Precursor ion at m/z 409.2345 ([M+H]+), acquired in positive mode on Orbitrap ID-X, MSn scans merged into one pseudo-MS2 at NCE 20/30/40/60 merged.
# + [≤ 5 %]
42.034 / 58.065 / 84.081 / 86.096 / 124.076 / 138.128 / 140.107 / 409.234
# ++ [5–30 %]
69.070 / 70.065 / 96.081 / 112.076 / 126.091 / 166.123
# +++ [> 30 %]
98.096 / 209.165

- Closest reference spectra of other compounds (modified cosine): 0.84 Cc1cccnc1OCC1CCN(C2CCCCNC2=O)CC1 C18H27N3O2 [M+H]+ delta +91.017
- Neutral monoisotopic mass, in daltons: 408.2274
- Molecular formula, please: C22H28N6O2
- What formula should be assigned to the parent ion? C22H29N6O2+
- Report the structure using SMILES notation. Cn1c(=O)c2ccccc2n2c(CN3CCC(C(=O)N4CCCCC4)CC3)nnc12
